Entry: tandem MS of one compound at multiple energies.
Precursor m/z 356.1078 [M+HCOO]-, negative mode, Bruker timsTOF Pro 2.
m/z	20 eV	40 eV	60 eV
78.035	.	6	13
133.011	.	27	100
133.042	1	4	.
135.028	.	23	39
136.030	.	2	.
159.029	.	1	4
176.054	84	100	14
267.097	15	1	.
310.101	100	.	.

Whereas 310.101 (C17H16N3OS-) is the most intense fragment under gentle conditions, 133.011 (C8H5S-) prevails under harsh ones.
- Exercise: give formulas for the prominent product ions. 310.101 C17H16N3OS-; 176.054 C10H10NS-; 135.028 C8H7S-; 133.011 C8H5S-; 78.035 C5H4N-
- what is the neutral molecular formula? C17H17N3OS
- Structure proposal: c12ccccc1scc2C(C)NC(=O)NCc1ccncc1
